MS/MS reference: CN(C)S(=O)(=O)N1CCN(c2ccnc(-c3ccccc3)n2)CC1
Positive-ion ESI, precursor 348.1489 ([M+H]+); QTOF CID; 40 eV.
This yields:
HIGH, > 30 % at m/z 185.0954, 198.1033 [C12H12N3+], 212.1189 [C13H14N3+], 348.1501 [C16H22N5O2S+].
MID, 5–30 % at m/z 156.0691 [C10H8N2+], 172.0878 [C10H10N3+], 184.0881 [C11H10N3+], 239.1303 [C14H15N4+].
CCS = 181.1
